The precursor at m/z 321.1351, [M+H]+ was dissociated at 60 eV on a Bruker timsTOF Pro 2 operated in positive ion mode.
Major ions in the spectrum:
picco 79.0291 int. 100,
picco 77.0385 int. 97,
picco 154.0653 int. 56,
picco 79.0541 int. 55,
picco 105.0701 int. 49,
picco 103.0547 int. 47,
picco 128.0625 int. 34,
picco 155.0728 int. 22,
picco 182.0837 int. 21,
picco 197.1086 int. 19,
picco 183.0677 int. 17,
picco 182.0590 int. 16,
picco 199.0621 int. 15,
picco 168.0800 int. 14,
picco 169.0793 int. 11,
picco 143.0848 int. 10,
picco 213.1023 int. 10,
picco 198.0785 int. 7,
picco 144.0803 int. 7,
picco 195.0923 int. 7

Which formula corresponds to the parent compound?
C18H16N4O2
2D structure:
Cc1cccc(Oc2ncccc2NC(=O)c2cnccn2)c1C
